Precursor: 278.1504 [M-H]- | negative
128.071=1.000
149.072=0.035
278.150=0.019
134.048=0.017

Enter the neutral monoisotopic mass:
279.1583
Formulas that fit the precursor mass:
C9H22ClN7O (+0.9 ppm), C14H21N3O3 (-2.2 ppm), C12H20F3N3O (+6.6 ppm), C10H25N5S2 (+9.1 ppm); 11 CHNOPSFCl formulas within 10 ppm
Anyone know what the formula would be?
C14H21N3O3
Formula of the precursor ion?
C14H20N3O3-
Fragment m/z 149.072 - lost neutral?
C6H11NO2
Enter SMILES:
Cc1nn(C)c(C)c1CC(=O)N(CC(=O)O)CC1CC1
Instrument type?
Bruker timsTOF Pro 2
Collision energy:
stepped 20/40/60 eV
CCS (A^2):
192.0
